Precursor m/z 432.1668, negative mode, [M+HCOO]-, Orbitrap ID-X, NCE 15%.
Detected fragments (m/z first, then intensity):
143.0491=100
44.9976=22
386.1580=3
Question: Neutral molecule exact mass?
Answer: 387.1682
Question: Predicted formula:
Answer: C21H25NO6
Question: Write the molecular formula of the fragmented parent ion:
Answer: C22H26NO8-
Question: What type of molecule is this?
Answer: Organoheterocyclic compounds / Pyranodioxins
Question: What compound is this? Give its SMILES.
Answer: CC(=O)NC1C(Oc2cccc3ccccc23)OC2COC(C)(C)OC2C1O
